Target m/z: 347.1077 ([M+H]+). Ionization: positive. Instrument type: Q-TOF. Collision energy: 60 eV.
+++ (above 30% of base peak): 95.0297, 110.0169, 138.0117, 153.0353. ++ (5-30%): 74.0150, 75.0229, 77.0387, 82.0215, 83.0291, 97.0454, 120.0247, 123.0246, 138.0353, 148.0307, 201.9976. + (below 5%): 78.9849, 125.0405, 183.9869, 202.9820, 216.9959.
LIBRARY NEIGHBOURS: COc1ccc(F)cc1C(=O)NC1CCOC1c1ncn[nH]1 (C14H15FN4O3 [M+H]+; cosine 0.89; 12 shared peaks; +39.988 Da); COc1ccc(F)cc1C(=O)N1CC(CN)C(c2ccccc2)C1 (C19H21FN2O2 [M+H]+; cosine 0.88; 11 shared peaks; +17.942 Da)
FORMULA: C14H19FN2O5S
SMILES: COC(=O)c1ccc(F)cc1S(=O)(=O)N(C)CC(=O)NC(C)C
